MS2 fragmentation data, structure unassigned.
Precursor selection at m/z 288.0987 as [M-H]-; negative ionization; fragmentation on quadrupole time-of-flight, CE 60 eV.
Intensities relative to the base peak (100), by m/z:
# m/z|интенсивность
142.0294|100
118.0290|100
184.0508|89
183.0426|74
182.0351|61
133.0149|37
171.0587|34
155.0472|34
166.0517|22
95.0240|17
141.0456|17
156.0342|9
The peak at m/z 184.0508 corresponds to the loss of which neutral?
C4H8O3
Molecular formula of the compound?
C14H15N3O4
Structure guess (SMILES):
n1cnc(NCC(O)(CO)CO)c2oc3ccccc3c12
